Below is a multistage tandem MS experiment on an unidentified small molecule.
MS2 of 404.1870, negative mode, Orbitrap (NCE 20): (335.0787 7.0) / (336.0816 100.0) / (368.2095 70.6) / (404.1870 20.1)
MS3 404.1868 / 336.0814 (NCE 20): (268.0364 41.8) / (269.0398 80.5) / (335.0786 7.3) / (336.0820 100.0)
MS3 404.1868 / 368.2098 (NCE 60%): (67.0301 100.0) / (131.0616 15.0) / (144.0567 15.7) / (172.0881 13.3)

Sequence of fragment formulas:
C20H27ClN5O2-, minus ClH gives C20H26N5O2-
What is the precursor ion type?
[M+Cl]-
Anyone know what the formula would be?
C20H27N5O2
Can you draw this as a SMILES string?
CC(CC(=O)NCc1cccnc1-n1ccnc1)NC(=O)C1CCCCC1
